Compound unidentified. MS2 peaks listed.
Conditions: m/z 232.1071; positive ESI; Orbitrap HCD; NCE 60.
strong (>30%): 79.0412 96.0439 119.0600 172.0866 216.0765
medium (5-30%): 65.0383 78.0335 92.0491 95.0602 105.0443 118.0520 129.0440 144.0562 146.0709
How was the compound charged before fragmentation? [M+H]+. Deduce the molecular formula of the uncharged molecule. C12H13N3O2. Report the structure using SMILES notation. CC(C)c1cc(C(=O)O)nn1-c1ccncc1.
